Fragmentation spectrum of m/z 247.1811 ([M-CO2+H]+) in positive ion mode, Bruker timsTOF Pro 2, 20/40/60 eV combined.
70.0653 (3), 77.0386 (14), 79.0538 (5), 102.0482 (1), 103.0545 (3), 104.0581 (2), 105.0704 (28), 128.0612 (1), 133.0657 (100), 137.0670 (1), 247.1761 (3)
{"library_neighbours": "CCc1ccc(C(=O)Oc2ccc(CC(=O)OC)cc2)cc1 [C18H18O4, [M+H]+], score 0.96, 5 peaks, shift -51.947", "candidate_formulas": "C16H22N2O3 (+2.1 ppm), C14H19FN6 (-6.4 ppm), C16H25ClF2 (+8.2 ppm); 14 CHNOPSFCl formulas within 10 ppm", "formula": "C16H22N2O3", "precursor_ion": "C15H23N2O+", "rdbe": "7", "smiles": "Cc1ccccc1CNC(=O)CN1CCCC1(C)C(=O)O", "name": "2-methyl-1-({[(2-methylphenyl)methyl]carbamoyl}methyl)pyrrolidine-2-carboxylic acid"}
